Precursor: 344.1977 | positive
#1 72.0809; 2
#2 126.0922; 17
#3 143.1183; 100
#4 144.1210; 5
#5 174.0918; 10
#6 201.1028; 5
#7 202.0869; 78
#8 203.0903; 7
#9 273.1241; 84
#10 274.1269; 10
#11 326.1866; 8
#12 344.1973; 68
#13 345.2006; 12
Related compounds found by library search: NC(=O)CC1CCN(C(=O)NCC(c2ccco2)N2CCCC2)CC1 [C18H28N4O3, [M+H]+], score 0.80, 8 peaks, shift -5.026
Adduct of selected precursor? [M+H]+
Which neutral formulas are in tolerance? C19H25N3O3 (+2.4 ppm), C9H26FN9O2S (-2.9 ppm), C14H26ClN7O (+4.9 ppm), C13H30ClN3O5 (+8.8 ppm); 39 CHNOPSFCl formulas within 10 ppm
Q: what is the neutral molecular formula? C19H25N3O3
Structure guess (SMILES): O=C(CCC1Cc2ccccc2NC1=O)NCCC(=O)N1CCCC1
Name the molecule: 3-(2-oxo-1,2,3,4-tetrahydroquinolin-3-yl)-N-[3-oxo-3-(pyrrolidin-1-yl)propyl]propanamide
Instrument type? Bruker timsTOF Pro 2
Energy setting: 20 eV
Collision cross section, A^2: 187.9
